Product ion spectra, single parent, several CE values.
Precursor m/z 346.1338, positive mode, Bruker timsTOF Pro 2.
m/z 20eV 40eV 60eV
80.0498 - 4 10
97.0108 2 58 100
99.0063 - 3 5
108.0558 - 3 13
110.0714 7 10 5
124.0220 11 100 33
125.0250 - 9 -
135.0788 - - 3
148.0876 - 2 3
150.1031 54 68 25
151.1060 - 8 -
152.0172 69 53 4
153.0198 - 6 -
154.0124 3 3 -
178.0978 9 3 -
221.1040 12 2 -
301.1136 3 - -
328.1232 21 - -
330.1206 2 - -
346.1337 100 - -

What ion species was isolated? [M+H]+
Which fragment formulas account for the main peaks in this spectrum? 328.1232 C16H18N5OS+, 221.1040 C10H13N4O2+, 152.0172 C7H6NOS+, 150.1031 C8H12N3+, 124.0220 C6H6NS+, 108.0558 C5H6N3+, 80.0498 C5H6N+
Give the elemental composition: C16H19N5O2S
Structure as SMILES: Cn1ccc(N2CCCC(NC(=O)c3scnc3C3CC3)C2=O)n1
